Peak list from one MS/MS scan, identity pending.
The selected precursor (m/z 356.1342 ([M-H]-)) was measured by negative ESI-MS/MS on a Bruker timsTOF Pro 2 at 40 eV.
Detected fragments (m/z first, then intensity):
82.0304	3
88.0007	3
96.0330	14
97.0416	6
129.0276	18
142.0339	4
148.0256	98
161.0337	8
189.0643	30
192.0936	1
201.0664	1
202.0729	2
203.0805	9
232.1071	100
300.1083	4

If [M-H]- is correct, the neutral compound is 356.1342 + 1.0073 = 357.1415 Da.
Mass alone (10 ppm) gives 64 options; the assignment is C15H18F3N5O2, error +0.6 ppm, RDBE 8.
Fragment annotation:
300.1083 C12H13F3N5O-, loss of C3H4O
232.1071 C10H13F3N3-, loss of C5H4N2O2
203.0805 C9H10F3N2-, loss of C6H7N3O2
189.0643 C8H8F3N2-, loss of C7H9N3O2
161.0337 C6H4F3N2-, loss of C9H13N3O2
Suggested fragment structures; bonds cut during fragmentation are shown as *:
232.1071 *N(C)CC1CCc2nc(C(F)(F)F)cn2C1
203.0805 *CC1CCc2nc(C(F)(F)F)cn2C1
189.0643 *C1CCc2nc(C(F)(F)F)cn2C1
The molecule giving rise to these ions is Cc1conc1NC(=O)N(C)CC1CCc2nc(C(F)(F)F)cn2C1 (C15H18F3N5O2).
